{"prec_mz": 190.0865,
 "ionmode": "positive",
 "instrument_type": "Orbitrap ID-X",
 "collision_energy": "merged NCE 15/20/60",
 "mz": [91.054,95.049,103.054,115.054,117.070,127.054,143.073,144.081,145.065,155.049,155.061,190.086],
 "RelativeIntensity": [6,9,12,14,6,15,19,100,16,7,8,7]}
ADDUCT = [M+H]+
NEUTRAL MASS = 189.0790
FRAGMENTS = 145.065 C10H9O+; 144.081 C10H10N+; 143.073 C10H9N+
FORMULA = C11H11NO2
GROUPS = carboxylic acid, primary amine, benzene ring, alkyne
SMILES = C#Cc1ccc(CC(N)C(=O)O)cc1
